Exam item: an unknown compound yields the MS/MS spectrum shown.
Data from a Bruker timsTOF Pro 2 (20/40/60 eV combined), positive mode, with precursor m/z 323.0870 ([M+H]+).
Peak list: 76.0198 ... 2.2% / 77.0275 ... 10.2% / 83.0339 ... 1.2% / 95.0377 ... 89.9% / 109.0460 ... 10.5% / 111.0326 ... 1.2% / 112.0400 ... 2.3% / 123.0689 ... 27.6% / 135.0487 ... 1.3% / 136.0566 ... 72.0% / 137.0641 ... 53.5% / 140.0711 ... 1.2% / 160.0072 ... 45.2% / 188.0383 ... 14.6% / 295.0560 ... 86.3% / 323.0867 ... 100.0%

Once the [M+H]+ adduct is accounted for, M = 323.0870 - 1.0073 = 322.0797 Da.
formula_candidates=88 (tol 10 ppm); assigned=C15H15FN2O3S; error=+3.0 ppm; rdbe=9
Main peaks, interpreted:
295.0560 C13H12FN2O3S+, loss of ethylene (C2H4)
188.0383 C7H10NO3S+, loss of C8H6FN
160.0072 C5H6NO3S+, loss of C10H10FN
136.0566 C8H7FN+, loss of C7H9NO3S
109.0460 C7H6F+, loss of C8H10N2O3S; fluorobenzyl
Q: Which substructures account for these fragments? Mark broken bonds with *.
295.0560 *Oc1ccc(S(=O)(=O)N2CCc3ccc(F)cc32)cn1
188.0383 *S(=O)(=O)c1ccc(OCC)nc1
160.0072 *Oc1ccc(S(*)(=O)=O)cn1
136.0566 *N1CCc2ccc(F)cc21
The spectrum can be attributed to 1-[(6-ethoxypyridin-3-yl)sulfonyl]-6-fluoro-2,3-dihydro-1H-indole, C15H15FN2O3S, CCOc1ccc(S(=O)(=O)N2CCc3ccc(F)cc32)cn1.
